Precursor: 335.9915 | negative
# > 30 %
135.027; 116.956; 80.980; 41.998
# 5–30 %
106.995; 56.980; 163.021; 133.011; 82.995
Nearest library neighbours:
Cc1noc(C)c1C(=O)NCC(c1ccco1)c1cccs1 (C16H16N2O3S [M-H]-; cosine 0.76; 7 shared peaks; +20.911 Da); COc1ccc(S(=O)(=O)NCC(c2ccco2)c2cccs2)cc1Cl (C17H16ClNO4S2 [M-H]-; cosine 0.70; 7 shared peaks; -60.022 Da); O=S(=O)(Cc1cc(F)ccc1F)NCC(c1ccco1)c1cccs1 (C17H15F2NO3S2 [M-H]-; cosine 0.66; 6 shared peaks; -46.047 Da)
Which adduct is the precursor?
[M-H]-
Identify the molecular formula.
C15H12ClNO2S2
Which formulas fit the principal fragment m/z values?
163.021 C9H7OS-; 135.027 C8H7S-; 133.011 C8H5S-; 116.956 C4H2ClS-; 106.995 C6H3S-; 82.995 C4H3S-; 80.980 C4HS-; 41.998 CNO-
Substructures:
amide, furan, thiophene, aryl chloride
Tentative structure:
C(NC(=O)c1ccc(Cl)s1)C(c1ccco1)c1cccs1
MS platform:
Orbitrap ID-X
Which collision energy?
NCE 60%
